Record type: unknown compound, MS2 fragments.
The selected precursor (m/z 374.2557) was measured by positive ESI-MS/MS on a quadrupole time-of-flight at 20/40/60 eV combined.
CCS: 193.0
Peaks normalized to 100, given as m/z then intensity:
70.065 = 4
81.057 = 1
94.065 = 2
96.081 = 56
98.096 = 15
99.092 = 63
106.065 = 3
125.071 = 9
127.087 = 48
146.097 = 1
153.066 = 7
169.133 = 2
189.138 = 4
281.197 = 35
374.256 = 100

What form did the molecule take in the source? [M+H]+. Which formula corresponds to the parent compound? C20H31N5O2. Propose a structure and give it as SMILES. CN1CCN(CC(=O)N(C)C2CCN(CCc3ccccn3)CC2)CC1=O. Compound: N-methyl-2-(4-methyl-3-oxopiperazin-1-yl)-N-{1-[2-(pyridin-2-yl)ethyl]piperidin-4-yl}acetamide.
